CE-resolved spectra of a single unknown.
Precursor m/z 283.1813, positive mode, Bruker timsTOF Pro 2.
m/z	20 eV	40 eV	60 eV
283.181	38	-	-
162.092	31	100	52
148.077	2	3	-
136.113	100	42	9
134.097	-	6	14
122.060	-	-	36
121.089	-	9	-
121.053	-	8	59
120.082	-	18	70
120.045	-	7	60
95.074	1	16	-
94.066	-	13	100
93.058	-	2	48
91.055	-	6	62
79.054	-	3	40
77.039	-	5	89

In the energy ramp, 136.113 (C9H14N+) starts as the base peak and 94.066 (C6H8N+) ends as it.
ADDUCT: [M+H]+
FRAGMENTS: 162.092 C10H12NO+; 136.113 C9H14N+; 134.097 C9H12N+; 122.060 C7H8NO+; 121.053 C7H7NO+; 120.082 C8H10N+; 120.045 C7H6NO+; 95.074 C6H9N+
FORMULA: C18H22N2O
SMILES: Cc1ccc(NC(=O)c2cc(C)n(C3CC3)c2C)c(C)c1
